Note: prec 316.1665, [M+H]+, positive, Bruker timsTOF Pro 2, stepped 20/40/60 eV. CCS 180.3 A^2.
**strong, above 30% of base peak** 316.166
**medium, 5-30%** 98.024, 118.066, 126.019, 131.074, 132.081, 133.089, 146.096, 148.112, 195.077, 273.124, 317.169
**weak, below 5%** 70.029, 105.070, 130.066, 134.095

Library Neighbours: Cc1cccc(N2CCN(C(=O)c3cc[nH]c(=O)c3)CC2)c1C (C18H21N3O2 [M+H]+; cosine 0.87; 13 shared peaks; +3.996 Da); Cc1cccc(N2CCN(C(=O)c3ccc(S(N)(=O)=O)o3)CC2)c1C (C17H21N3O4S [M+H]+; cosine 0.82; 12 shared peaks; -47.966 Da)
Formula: C17H21N3O3
Precursor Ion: C17H22N3O3+
Groups: amide, methoxy, aniline nitrogen, benzene ring, piperazine
Smiles: COc1cc(C(=O)N2CCN(c3cccc(C)c3C)CC2)on1
Name: 1-(2,3-dimethylphenyl)-4-(3-methoxy-1,2-oxazole-5-carbonyl)piperazine
